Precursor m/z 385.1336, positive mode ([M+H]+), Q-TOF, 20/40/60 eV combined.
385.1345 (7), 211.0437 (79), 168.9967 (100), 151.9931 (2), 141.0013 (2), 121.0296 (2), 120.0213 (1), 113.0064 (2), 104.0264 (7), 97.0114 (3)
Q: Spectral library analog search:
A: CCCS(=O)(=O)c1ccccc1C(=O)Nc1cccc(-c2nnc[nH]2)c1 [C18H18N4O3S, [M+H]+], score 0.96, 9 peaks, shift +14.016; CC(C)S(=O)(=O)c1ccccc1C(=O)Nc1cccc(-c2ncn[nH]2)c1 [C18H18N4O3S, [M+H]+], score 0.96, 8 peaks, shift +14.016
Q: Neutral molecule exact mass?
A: 384.1256
Q: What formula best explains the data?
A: C19H20N4O3S
Q: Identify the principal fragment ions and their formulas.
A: 211.0437 C10H11O3S+, 168.9967 C7H5O3S+, 97.0114 C5H5S+
Q: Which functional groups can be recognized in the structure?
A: amide, sulfone, benzene ring
Q: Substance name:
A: N-[3-(1-methyl-1H-1,2,4-triazol-3-yl)phenyl]-2-(propane-1-sulfonyl)benzamide
Q: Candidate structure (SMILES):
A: Cn1cnc(-c2cccc(NC(=O)c3ccccc3S(=O)(=O)CCC)c2)n1
